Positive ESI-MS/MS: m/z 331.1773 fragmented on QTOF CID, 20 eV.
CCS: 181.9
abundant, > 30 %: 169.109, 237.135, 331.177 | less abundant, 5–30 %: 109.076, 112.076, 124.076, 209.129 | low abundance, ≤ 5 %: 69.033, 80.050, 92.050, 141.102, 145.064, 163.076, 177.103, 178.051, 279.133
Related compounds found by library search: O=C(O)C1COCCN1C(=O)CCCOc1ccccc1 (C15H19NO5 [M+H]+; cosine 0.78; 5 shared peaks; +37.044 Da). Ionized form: [M+H]+. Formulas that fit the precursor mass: C17H22N4O3 (+2.5 ppm), C14H26ClF3N2O (+4.4 ppm), C13H26F3N2O2P (+4.9 ppm), C11H23N8O2P (+5.6 ppm); 39 CHNOPSFCl formulas within 10 ppm. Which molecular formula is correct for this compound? C17H22N4O3. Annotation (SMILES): C(CCC(=O)N1CC(OC)C(c2c[nH]nn2)C1)Oc1ccccc1. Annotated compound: 1-[(3S,4S)-3-methoxy-4-(1H-1,2,3-triazol-4-yl)pyrrolidin-1-yl]-4-phenoxybutan-1-one.
